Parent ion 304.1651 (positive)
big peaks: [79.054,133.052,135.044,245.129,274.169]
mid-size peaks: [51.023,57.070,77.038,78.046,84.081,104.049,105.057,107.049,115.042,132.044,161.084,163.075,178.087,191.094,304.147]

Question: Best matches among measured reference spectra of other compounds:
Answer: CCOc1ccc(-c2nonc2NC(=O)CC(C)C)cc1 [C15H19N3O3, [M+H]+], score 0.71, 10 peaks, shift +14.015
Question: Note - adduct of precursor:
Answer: [M+H]+
Question: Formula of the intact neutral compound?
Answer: C16H21N3O3
Question: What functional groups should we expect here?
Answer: amide; benzene ring
Question: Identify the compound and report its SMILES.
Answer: CCCCC(=O)Nc1nonc1-c1ccc(OCC)c(C)c1
Question: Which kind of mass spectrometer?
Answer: Orbitrap ID-X, MSn scans merged into one pseudo-MS2
Question: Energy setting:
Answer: stepped or merged NCE 20/30/40/60
